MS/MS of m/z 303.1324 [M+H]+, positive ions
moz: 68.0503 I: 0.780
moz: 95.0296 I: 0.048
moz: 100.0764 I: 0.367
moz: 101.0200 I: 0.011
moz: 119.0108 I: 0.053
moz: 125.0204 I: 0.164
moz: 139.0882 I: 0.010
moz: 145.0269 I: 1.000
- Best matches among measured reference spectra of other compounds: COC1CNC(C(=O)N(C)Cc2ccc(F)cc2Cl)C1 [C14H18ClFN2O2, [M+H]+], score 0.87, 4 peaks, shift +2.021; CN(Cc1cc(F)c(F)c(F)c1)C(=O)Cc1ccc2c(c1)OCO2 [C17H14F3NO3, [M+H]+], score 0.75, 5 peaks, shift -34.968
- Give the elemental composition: C14H17F3N2O2
- Compound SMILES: COC1CNC(C(=O)N(C)Cc2cc(F)c(F)c(F)c2)C1
- Instrument: Bruker timsTOF Pro 2
- Which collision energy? 60 eV
- CCS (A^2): 169.6
